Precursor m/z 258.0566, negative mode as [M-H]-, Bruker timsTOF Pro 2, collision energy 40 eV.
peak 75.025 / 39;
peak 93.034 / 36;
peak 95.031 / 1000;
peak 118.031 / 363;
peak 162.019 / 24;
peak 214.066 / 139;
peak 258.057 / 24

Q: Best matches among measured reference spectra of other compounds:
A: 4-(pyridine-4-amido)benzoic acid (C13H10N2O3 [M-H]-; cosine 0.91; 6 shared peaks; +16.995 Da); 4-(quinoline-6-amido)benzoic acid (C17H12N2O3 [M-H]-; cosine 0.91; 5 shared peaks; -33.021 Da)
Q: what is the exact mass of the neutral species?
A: 259.0645
Q: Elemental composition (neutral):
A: C14H10FNO3
Q: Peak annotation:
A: 214.066 C13H9FNO-, 95.031 C6H4F-, 93.034 C6H5O-, 75.025 C6H3-
Q: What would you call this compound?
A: 4-(4-fluorobenzamido)benzoic acid
Q: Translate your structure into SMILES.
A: O=C(O)c1ccc(NC(=O)c2ccc(F)cc2)cc1
